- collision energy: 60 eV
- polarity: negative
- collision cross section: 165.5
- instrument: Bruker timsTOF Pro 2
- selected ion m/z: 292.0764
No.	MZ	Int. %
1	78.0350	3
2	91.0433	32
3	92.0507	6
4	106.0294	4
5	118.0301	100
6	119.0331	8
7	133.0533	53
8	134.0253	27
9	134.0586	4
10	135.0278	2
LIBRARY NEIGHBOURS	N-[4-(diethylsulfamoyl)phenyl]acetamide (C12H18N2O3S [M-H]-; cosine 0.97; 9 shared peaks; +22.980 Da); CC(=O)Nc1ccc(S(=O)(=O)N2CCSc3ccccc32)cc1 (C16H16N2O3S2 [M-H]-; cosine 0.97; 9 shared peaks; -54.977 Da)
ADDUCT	[M-H]-
FORMULA	C13H15N3O3S
PRECURSOR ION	C13H14N3O3S-
GROUPS	amide; nitrile; sulfonamide; benzene ring
SMILES	CC(=O)Nc1ccc(S(=O)(=O)N(CC#N)C2CC2)cc1
NAME	N-{4-[(cyanomethyl)(cyclopropyl)sulfamoyl]phenyl}acetamide
